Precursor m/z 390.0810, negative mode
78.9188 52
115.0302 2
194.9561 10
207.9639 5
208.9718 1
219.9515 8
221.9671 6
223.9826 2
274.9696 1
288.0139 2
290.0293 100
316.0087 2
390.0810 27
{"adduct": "[M-H]-", "formula": "C18H22BrN3O2", "neutral_losses": "C5H8O2 (a Boc group, as isobutene + CO2) to 290.0293", "smiles": "CC(C)(C)OC(=O)N1C2CCC(C2)C1c1nc2ccc(Br)cc2[nH]1", "instrument": "Orbitrap ID-X, MSn scans merged into one pseudo-MS2", "collision_energy": "stepped or merged NCE 20/40/45/60"}
